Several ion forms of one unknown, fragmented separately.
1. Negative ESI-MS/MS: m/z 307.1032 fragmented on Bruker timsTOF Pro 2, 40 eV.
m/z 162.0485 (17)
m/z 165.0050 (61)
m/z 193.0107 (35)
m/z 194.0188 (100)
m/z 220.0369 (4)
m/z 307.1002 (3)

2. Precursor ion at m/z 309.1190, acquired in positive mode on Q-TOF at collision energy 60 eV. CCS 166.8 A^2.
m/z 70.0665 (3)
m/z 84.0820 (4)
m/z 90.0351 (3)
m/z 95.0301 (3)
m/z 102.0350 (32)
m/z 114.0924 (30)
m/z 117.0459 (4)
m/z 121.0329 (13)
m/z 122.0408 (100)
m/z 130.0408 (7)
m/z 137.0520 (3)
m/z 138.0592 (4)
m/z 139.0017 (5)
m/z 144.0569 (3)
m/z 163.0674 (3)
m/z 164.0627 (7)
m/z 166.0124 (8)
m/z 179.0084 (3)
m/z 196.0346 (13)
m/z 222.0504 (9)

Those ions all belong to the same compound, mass 308.1105 from 307.1032 as [M-H]-; 308.1117 from 309.1190 as [M+H]+.
1. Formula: C14H17FN4OS
2. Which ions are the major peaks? from the [M-H]- precursor, 220.0369 C10H7FN3S-; 194.0188 C8H5FN3S-; 162.0485 C8H5FN3-
3. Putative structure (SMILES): Fc1ccccc1-c1nnc(SCCN2CCOCC2)[nH]1
4. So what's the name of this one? 4-(2-{[5-(2-fluorophenyl)-4H-1,2,4-triazol-3-yl]sulfanyl}ethyl)morpholine
